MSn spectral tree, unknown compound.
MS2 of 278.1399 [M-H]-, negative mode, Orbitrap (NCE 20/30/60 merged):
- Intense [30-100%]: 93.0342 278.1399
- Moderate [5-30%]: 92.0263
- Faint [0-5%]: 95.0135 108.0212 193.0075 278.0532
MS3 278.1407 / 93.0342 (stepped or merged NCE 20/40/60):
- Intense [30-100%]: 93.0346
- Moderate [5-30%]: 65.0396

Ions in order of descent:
C15H20NO4-, minus C9H15NO3 gives C6H5O-
Based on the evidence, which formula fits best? C15H21NO4
Enter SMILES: CCC1COCCN1CCOc1cccc(C(=O)O)c1
